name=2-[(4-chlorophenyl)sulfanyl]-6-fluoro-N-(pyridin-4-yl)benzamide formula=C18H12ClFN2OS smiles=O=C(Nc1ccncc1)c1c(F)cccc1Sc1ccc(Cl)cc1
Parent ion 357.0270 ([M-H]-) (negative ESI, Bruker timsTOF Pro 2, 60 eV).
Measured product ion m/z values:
strong (>30%): 127.003 142.973
medium (5-30%): 151.002 201.018 214.973
weak (<5%): 234.980
Collision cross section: 181.9
